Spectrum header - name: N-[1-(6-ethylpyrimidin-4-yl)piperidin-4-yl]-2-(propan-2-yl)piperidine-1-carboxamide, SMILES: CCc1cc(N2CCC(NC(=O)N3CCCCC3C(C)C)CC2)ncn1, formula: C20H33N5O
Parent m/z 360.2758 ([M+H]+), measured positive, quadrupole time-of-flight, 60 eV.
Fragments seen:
LOW ABUNDANCE (0-5%): [109.076]
LESS ABUNDANT (5-30%): [218.117]
ABUNDANT (30-100%): [136.087	190.135	233.140]
Ion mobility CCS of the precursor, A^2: 198.0
